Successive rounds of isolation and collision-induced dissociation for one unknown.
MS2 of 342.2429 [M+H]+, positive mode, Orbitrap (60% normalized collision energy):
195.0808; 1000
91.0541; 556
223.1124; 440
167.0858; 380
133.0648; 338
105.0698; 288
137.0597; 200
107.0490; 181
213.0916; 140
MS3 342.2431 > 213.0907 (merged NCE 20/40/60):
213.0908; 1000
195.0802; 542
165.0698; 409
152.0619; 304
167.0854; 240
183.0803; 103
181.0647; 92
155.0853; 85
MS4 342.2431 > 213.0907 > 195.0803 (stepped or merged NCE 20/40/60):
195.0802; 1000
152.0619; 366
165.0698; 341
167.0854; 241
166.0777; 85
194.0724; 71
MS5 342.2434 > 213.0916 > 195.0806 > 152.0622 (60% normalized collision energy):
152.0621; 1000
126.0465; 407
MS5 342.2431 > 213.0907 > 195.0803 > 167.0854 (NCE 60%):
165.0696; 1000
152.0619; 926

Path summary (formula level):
C22H32NO2+ -(C8H19N)-> C14H13O2+ -(H2O)-> C14H11O+ -(C2H3O)-> C12H8+
C22H32NO2+ -(C8H19N)-> C14H13O2+ -(H2O)-> C14H11O+ -(CO)-> C13H11+
Molecular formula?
C22H31NO2
Compound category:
Diphenylmethanes
Top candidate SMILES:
CC(C)N(CCC(c1ccccc1)c1cc(CO)ccc1O)C(C)C
What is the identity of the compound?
Desfesoterodine
